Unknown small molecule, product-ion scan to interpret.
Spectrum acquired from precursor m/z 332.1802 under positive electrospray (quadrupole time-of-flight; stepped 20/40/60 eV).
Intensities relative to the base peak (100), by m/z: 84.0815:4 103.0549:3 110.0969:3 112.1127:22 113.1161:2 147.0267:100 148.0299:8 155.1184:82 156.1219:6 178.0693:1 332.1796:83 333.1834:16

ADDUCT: [M+H]+
NEUTRAL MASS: 331.1718
PRECURSOR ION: C18H26N3OS+
FORMULA: C18H25N3OS
RDBE: 8
GROUPS: tertiary amine; urea; benzene ring; piperidine; thiophene
SMILES: CCN1CCC(NC(=O)N(C)Cc2csc3ccccc23)CC1
